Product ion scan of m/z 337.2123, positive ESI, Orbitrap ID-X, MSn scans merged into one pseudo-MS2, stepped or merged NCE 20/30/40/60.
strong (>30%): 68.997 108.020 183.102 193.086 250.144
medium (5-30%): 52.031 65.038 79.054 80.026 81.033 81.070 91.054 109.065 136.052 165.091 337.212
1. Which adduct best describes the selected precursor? [M+H]+
2. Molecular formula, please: C18H28N2O4
3. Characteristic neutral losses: C4H9NO (morpholine) to 250.144
4. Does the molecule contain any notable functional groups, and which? amide, tertiary amine, benzene ring, morpholine
5. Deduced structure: CCOc1cc(OCC)cc(C(=O)NCCCN2CCOCC2)c1
6. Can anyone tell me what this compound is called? 3,5-diethoxy-N-(3-morpholin-4-ylpropyl)benzamide
